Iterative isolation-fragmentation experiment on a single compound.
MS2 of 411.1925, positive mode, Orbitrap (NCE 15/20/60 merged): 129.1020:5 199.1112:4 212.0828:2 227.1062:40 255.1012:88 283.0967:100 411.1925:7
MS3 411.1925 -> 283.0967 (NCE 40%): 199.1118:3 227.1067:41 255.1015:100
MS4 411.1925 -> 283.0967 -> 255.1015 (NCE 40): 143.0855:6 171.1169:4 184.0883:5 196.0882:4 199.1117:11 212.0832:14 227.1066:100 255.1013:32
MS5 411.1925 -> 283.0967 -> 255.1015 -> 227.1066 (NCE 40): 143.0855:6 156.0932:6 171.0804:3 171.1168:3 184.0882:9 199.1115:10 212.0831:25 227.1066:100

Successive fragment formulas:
C23H27N2O5+ -(C6H12N2O)-> C17H15O4+ -(CO)-> C16H15O3+ -(CO)-> C15H15O2+
{"adduct": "[M+H]+", "formula": "C23H26N2O5", "smiles": "Cc1oc2c(C)c3oc(=O)c(CC(=O)N4CCC(C(N)=O)CC4)c(C)c3cc2c1C"}
